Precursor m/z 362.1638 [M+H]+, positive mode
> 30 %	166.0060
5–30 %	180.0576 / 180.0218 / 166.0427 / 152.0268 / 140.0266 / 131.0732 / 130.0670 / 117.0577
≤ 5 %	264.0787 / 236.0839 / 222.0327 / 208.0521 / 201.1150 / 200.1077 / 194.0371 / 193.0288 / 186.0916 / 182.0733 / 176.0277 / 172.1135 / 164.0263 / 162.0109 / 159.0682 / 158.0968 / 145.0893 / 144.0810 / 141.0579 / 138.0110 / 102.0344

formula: C19H24ClN3O2
fragments: 180.0576 C10H11ClN+; 180.0218 C9H7ClNO+; 166.0427 C9H9ClN+; 166.0060 C8H5ClNO+; 152.0268 C8H7ClN+; 140.0266 C7H7ClN+; 131.0732 C9H9N+; 130.0670 C9H8N+
groups: amide; benzene ring; aryl chloride
smiles: CC(C)(C)c1noc(CCC(=O)N2CCCCc3c(Cl)cccc32)n1
instrument: Bruker timsTOF Pro 2
collision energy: 60 eV
ccs: 189.9
